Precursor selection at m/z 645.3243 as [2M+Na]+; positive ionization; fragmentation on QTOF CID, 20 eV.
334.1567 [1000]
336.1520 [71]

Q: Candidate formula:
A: C15H25N3O2S
